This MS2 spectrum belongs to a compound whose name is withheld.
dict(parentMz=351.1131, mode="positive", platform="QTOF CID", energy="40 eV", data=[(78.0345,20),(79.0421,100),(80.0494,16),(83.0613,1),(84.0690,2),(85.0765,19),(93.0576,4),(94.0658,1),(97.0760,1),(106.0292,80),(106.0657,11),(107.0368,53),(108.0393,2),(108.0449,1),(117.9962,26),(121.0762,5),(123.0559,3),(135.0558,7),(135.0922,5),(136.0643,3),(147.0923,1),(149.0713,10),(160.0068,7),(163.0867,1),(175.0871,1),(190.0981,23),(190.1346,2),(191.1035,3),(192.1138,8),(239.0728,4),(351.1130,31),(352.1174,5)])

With [M+H]+ as the ion type, we get M = 351.1131 - 1.0073 = 350.1058.
105 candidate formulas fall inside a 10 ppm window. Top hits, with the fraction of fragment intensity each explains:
C14H16FN6O2P +0.5 ppm, 99%
C12H19FN4O5S -0.6 ppm, 99%
C15H18N4O4S +2.7 ppm, 99%
Tie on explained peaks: C15H18N4O4S vs C14H16FN6O2P. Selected C15H18N4O4S at +2.7 ppm, RDBE 9.
Explaining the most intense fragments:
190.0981 C10H12N3O+, loss of C5H7NO3S
117.9962 C3H4NO2S+, loss of C12H15N3O2
106.0292 C6H4NO+, loss of C9H15N3O3S
85.0765 C4H9N2+, loss of C11H10N2O4S
80.0494 C5H6N+, loss of C10H13N3O4S
79.0421 C5H5N+, loss of C10H14N3O4S
78.0345 C5H4N+, loss of C10H15N3O4S
Which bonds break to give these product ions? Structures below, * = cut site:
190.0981 *N1CCN(C(=O)c2ccncc2)CC1
106.0292 *C(=O)c1ccncc1
85.0765 *N1CCN(*)CC1
80.0494 *c1ccncc1
Matched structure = 1-[(3,5-dimethyl-1,2-oxazol-4-yl)sulfonyl]-4-(pyridine-4-carbonyl)piperazine, C15H18N4O4S, Cc1noc(C)c1S(=O)(=O)N1CCN(C(=O)c2ccncc2)CC1
